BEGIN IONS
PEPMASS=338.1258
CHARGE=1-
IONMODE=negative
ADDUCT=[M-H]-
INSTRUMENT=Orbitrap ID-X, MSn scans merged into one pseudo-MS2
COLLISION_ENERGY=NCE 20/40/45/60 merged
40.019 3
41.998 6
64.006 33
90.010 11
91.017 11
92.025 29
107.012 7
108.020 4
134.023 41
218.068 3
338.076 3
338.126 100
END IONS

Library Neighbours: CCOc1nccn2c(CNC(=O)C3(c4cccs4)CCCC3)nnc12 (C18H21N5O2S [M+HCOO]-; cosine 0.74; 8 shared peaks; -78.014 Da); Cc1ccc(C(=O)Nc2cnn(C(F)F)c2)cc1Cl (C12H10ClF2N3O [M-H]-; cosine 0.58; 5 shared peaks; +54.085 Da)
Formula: C17H17N5O3
Precursor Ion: C17H16N5O3-
Fragments: 134.023 C5H2N4O-, 41.998 CNO-
Smiles: CCOc1nccn2c(CNC(=O)c3ccc(C(C)=O)cc3)nnc12
